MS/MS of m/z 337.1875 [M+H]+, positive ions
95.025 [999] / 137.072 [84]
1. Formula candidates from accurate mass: C16H24N4O4 (+1.4 ppm), C14H29N2O5P (-3.5 ppm), C15H27F2N2O2P (+7.1 ppm), C18H28ClF3 (-8.7 ppm), C12H20N10O2 (+9.4 ppm); 28 CHNOPSFCl formulas within 10 ppm
2. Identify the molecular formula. C16H24N4O4
3. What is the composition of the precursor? C16H25N4O4+
4. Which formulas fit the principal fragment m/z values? 137.072 C7H9N2O+, 95.025 C4H3N2O+
5. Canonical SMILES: CC(C)n1ccc(C(=O)N2CCN(C3(C(=O)O)CCOC3)CC2)n1
6. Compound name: 3-{4-[1-(propan-2-yl)-1H-pyrazole-3-carbonyl]piperazin-1-yl}oxolane-3-carboxylic acid
7. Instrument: Bruker timsTOF Pro 2
8. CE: 60 eV
9. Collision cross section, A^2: 183.1
